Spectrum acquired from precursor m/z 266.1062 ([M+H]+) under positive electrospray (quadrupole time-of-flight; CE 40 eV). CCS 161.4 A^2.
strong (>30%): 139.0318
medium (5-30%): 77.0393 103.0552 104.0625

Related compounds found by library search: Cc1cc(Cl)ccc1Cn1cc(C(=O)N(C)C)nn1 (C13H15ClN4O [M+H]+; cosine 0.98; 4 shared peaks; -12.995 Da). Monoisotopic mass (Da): 265.0982. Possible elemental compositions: C6H15F4N5S (+1.9 ppm), C13H16ClN3O (+2.8 ppm), C8H16FN5O2S (-7.4 ppm), C6H10F3N9 (-8.3 ppm); 20 CHNOPSFCl formulas within 10 ppm. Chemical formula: C13H16ClN3O. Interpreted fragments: 139.0318 C8H8Cl+, 104.0625 C8H8+, 103.0552 C8H7+. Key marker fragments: 77.0393 = phenyl. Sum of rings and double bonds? 7. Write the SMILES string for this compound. Cc1ccc(Cl)cc1CNc1nnc(C(C)C)o1. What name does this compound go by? N-[(5-chloro-2-methylphenyl)methyl]-5-(propan-2-yl)-1,3,4-oxadiazol-2-amine.
